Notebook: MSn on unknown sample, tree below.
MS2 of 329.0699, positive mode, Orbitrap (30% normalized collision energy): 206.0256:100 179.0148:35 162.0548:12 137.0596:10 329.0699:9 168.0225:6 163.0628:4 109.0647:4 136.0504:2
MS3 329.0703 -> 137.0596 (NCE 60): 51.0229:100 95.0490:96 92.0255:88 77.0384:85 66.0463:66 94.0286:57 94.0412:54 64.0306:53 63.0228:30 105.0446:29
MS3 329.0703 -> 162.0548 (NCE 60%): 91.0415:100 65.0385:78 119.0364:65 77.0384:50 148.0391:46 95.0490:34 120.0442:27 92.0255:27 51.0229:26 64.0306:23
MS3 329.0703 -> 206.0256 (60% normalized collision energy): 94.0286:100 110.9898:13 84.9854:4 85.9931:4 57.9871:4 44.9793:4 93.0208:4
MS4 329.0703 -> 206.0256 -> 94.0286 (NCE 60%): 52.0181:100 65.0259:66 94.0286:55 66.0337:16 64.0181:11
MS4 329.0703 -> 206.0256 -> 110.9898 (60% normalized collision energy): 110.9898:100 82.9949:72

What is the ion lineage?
C15H13N4O3S+ -(C7H4N4OS)-> C8H9O2+
C15H13N4O3S+ -(C7H7O2)-> C8H6N4OS+
Which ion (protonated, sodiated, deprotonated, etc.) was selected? [M+H]+. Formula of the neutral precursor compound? C15H12N4O3S. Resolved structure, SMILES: COc1cccc(OCc2nn3c(-c4ccco4)nnc3s2)c1.
